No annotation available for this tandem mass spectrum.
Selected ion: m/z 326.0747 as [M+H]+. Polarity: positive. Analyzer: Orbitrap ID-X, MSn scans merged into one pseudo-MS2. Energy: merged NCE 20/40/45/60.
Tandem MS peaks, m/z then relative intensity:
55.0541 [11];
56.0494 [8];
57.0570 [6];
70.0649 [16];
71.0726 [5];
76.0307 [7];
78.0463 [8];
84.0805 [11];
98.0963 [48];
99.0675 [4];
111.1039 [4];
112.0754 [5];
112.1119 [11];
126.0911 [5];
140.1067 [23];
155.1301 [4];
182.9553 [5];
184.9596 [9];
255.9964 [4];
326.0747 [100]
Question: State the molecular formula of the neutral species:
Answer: C15H20BrNO2
Question: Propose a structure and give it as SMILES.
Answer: CC1CCCC(C)N1C(=O)COc1ccc(Br)cc1
